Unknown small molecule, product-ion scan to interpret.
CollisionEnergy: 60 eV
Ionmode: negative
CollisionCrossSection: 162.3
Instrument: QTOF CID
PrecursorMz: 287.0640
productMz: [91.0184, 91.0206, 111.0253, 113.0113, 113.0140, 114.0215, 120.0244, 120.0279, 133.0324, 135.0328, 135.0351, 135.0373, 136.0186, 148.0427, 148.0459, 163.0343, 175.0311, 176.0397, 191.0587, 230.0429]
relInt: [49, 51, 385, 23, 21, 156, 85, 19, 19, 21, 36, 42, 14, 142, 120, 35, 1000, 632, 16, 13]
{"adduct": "[M-H]-", "neutral_mass": "288.0710", "precursor_ion": "C15H9F2N2O2-", "fragments": "176.0397 C9H5FN2O-, 175.0311 C9H4FN2O-, 135.0351 C7H4FN2-, 114.0215 C7H2N2-, 111.0253 C6H4FO-, 91.0184 C6H3O-", "formula": "C15H10F2N2O2", "groups": "benzene ring, pyrimidine, aryl fluoride", "smiles": "O=c1[nH]c(COc2ccc(F)cc2)nc2cc(F)ccc12"}
